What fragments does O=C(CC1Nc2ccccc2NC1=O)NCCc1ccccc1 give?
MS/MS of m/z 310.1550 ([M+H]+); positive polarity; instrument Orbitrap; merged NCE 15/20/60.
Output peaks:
105.069 (0.637)
119.060 (0.216)
122.096 (0.449)
147.055 (1.000)
164.107 (0.428)
189.066 (0.129)
310.155 (0.283)
